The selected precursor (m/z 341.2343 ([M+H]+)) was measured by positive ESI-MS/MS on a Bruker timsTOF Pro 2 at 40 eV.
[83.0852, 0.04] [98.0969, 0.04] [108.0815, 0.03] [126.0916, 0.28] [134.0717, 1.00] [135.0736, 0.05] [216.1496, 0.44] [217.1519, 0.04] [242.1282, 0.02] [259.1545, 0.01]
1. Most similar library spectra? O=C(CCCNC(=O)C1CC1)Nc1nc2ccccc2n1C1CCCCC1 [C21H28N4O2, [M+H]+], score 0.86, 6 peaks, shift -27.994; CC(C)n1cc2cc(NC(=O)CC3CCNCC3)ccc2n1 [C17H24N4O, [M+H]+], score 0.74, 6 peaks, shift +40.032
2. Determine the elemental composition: C20H28N4O
3. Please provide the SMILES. CC1CC(C(=O)Nc2nc3ccccc3n2C2CCCCC2)CCN1
